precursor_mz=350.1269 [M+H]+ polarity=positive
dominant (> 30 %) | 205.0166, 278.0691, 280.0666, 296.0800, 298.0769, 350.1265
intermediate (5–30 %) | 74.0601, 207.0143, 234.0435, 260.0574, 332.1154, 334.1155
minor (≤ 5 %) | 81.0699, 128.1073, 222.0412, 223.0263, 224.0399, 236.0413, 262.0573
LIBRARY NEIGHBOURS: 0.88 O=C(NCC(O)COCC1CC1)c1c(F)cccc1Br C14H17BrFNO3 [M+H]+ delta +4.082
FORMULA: C17H20ClN3O3
FRAGMENTS: 332.1154 C17H19ClN3O2+; 296.0800 C13H15ClN3O3+; 278.0691 C13H13ClN3O2+; 205.0166 C10H6ClN2O+; 74.0601 C3H8NO+
NAME: 1-(3-chlorophenyl)-N-[3-(cyclopropylmethoxy)-2-hydroxypropyl]-1H-pyrazole-3-carboxamide
SMILES: O=C(NCC(O)COCC1CC1)c1ccn(-c2cccc(Cl)c2)n1
INSTRUMENT: Bruker timsTOF Pro 2
COLLISION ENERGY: 20 eV
CCS: 189.4
